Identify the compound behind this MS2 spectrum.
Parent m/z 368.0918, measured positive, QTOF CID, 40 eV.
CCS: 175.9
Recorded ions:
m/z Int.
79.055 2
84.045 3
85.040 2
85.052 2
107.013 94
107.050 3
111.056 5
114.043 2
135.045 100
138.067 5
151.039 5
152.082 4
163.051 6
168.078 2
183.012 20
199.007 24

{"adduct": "[M+H]+", "formula": "C15H17N3O6S", "smiles": "Cc1nnc(C2CN(S(=O)(=O)c3cccc4c3OCCO4)CCO2)o1"}
